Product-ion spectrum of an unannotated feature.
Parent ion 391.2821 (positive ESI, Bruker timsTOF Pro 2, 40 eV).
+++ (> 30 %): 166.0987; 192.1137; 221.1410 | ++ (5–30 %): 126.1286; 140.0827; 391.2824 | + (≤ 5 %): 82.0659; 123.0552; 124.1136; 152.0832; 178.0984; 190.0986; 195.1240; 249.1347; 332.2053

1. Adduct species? [M+H]+
2. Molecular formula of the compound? C20H34N6O2
3. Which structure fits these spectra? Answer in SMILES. COc1cc(C)nc(N2CCN(CC(=O)NC3CCN(C(C)C)CC3)CC2)n1
